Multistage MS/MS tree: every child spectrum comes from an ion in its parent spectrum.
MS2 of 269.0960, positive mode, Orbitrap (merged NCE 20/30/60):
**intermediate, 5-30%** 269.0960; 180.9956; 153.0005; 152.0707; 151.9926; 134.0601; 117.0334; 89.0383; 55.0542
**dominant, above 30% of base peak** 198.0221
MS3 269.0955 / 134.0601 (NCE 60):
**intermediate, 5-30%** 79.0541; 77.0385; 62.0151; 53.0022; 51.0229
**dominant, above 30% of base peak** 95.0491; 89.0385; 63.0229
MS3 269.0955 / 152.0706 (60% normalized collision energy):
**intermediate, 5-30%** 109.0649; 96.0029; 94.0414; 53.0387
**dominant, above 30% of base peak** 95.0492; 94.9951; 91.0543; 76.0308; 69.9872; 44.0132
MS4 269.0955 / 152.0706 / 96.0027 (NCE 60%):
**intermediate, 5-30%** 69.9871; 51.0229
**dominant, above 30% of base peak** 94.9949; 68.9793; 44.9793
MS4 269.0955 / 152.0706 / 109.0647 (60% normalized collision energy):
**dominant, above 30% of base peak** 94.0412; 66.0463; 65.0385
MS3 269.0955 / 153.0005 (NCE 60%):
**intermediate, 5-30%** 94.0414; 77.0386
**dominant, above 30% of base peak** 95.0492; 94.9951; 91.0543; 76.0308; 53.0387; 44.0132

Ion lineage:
C12H17N2O3S+, minus C4H9NO2S gives C8H8NO+
C12H17N2O3S+, minus C5H12N2O gives C7H5O2S+
Adduct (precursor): [M+H]+. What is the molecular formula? C12H16N2O3S. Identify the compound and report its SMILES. Cc1ccc(S(N)(=O)=O)c(C(=O)NCC2CC2)c1.
